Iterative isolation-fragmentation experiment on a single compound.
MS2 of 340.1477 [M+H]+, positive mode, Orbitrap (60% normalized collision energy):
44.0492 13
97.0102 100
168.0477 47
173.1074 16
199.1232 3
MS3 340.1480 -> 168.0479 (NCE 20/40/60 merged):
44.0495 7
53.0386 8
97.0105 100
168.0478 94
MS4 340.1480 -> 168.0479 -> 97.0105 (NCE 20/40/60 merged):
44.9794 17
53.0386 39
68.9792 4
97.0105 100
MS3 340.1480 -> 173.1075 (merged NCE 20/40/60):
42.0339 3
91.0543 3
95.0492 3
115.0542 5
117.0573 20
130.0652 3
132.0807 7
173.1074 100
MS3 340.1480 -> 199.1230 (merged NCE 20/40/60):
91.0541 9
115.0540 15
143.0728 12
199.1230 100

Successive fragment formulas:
C19H22N3OS+ -(C11H12N2)-> C8H10NOS+ -(C3H5NO)-> C5H5S+
C19H22N3OS+ -(C8H9NOS)-> C11H13N2+
C19H22N3OS+ -(C6H7NOS)-> C13H15N2+
{"formula": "C19H21N3OS", "smiles": "Cc1nn(CCNC(=O)Cc2cccs2)c(C)c1-c1ccccc1"}
